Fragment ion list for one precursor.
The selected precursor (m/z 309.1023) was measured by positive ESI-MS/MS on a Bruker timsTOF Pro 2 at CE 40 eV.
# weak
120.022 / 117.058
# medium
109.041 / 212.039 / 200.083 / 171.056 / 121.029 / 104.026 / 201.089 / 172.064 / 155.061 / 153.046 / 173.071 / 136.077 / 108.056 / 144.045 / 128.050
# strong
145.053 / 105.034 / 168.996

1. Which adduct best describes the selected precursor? [M+H]+
2. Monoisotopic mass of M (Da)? 308.0943
3. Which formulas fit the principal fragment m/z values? 168.996 C7H5O3S+, 109.041 C5H5N2O+, 105.034 C7H5O+
4. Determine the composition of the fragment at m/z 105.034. C7H5O+
5. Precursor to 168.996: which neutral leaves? C6H12N4
6. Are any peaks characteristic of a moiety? 105.034 = benzoyl
7. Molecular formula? C13H16N4O3S
8. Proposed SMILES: CCNS(=O)(=O)c1cccc(C(=O)Nc2cnn(C)c2)c1
